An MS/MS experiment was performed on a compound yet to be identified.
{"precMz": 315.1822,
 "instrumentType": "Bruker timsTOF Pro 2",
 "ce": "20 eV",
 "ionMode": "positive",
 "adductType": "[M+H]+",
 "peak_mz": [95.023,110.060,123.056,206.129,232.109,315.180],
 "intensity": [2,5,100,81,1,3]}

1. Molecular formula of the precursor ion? C17H23N4O2+
2. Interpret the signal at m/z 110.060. C6H8NO+
3. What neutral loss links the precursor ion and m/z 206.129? C6H7NO
4. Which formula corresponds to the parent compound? C17H22N4O2
5. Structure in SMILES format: C(C)n1cc(C(=O)N2CCC(Oc3cccc(C)n3)CC2)cn1
